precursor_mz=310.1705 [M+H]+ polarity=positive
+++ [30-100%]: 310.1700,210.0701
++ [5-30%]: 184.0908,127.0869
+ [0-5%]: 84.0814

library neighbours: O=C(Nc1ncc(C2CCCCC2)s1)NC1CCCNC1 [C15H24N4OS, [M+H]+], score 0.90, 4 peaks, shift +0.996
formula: C14H23N5OS
precursor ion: C14H24N5OS+
fragments: 210.0701 C9H12N3OS+, 184.0908 C8H14N3S+, 127.0869 C6H11N2O+
rdbe: 6
groups: amide, secondary amine, tertiary amine, piperidine, piperazine, thiazole
smiles: CN1CCN(c2ncc(C(=O)NC3CCCNC3)s2)CC1
name: 2-(4-methylpiperazin-1-yl)-N-(piperidin-3-yl)-1,3-thiazole-5-carboxamide
instrument: Bruker timsTOF Pro 2
collision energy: 20 eV
ccs: 181.0
